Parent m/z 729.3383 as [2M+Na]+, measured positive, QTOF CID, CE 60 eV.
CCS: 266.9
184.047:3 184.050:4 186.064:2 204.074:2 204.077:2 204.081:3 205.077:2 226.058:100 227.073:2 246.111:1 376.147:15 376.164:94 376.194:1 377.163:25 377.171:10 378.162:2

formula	C20H23N3O3
fragments	376.164 C20H23N3NaO3+; 226.058 C10H9N3NaO2+; 184.050 C10H6N3O+
name	4-[2-(2-tert-butylphenoxy)acetyl]-8-methyl-1H,2H,3H,4H-pyrido[2,3-b]pyrazin-2-one
smiles	Cc1ccnc2c1NC(=O)CN2C(=O)COc1ccccc1C(C)(C)C
